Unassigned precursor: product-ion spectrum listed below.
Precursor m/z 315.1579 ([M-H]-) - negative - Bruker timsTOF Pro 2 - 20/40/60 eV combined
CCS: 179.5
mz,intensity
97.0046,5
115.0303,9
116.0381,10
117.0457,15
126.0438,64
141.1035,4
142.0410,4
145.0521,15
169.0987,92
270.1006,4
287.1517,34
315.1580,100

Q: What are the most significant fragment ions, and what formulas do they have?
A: 270.1006 C13H12N5O2-; 169.0987 C8H13N2O2-; 145.0521 C7H5N4-; 141.1035 C7H13N2O-; 117.0457 C7H5N2-
Q: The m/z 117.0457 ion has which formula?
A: C7H5N2-
Q: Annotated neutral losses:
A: C2H7N (dimethylamine or ethylamine) to 270.1006
Q: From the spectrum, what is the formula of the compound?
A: C15H20N6O2
Q: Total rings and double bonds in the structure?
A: 9
Q: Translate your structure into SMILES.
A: CCNC(=O)C(NC(=O)c1cncc(-n2ccnn2)c1)C(C)C
Q: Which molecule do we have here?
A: (2S)-N-ethyl-3-methyl-2-{[5-(1H-1,2,3-triazol-1-yl)pyridin-3-yl]formamido}butanamide
